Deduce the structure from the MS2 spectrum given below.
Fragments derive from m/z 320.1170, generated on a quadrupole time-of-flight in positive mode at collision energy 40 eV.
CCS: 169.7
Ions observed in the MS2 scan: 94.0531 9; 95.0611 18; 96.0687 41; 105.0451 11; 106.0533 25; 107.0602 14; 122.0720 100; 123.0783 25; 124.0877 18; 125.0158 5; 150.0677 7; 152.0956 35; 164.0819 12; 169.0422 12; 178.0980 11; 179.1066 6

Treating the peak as [M+H]+ leaves a neutral of 320.1170 - 1.0073 = 319.1097 Da.
Elemental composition C16H18ClN3O2 (+3.0 ppm, RDBE 9), picked from 53 formulas within 10 ppm.
Explaining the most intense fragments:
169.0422 C9H10ClO+, loss of C7H9N3O
124.0877 C6H10N3+, loss of C10H9ClO2
122.0720 C6H8N3+, loss of C10H11ClO2
107.0602 C6H7N2+, loss of C10H12ClNO2
106.0533 C6H6N2+, loss of C10H13ClNO2
96.0687 C5H8N2+, loss of C11H11ClNO2
95.0611 C5H7N2+, loss of C11H12ClNO2
Substructures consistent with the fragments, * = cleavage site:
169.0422 *C(C)Oc1ccc(Cl)cc1C
124.0877 *N1CCc2[nH]ncc2C1
122.0720 *N1CCc2[nH]ncc2C1
107.0602 *CCc1[nH]ncc1C*
These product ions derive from CC(Oc1ccc(Cl)cc1C)C(=O)N1CCc2[nH]ncc2C1, molecular formula C16H18ClN3O2.
